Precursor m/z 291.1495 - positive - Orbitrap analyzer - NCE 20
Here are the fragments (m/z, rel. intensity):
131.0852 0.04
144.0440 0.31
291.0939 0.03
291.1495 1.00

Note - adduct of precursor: [M+H]+
Formulas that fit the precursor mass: C19H18N2O (+1.1 ppm), C7H21F2N6O2P (-3.3 ppm), C17H23O2P (-4.6 ppm); 10 CHNOPSFCl formulas within 5 ppm
Anyone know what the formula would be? C19H18N2O
Canonical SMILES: Cc1c(C#N)cccc1C(=O)N1CCC(c2ccccc2)C1
